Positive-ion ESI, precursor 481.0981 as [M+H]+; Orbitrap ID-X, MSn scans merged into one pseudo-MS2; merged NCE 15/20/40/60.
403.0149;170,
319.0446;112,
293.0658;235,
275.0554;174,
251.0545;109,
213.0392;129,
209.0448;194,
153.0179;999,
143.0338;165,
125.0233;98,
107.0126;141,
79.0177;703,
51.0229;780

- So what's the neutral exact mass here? 480.0904
- What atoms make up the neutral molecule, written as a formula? C21H20O13
- Predicted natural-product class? Shikimates and Phenylpropanoids > Coumarins
- Name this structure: 11-o-Galloylbergenin
- Give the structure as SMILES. COc1c(O)cc2c(c1O)C1OC(COC(=O)c3cc(O)c(O)c(O)c3)C(O)C(O)C1OC2=O
